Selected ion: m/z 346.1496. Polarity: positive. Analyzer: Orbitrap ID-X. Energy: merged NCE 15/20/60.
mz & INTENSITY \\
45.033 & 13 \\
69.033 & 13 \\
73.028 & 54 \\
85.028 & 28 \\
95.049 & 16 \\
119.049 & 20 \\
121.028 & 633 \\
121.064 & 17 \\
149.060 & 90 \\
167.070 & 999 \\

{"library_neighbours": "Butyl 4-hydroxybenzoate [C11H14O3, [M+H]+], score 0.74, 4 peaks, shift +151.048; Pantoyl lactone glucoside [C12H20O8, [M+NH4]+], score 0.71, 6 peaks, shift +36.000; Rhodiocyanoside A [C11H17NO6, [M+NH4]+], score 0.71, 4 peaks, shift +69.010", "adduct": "[M+NH4]+", "candidate_formulas": "C15H20O8 (-0.1 ppm), C13H20ClF3N2O2 (-2.3 ppm), C16H24O3S2 (-2.8 ppm), C14H24ClF2O2P (-3.9 ppm), C15H24Cl2F2O (-4.4 ppm); 30 CHNOPSFCl formulas within 5 ppm", "formula": "C15H20O8", "class": "Lipids and lipid-like molecules > Fatty Acyls > Fatty acyl glycosides", "groups": "ketone, phenol, alcohol, glycoside, benzene ring", "smiles": "O=C(CCOC1OC(CO)C(O)C(O)C1O)c1ccc(O)cc1", "main_family": "Pinaceae"}
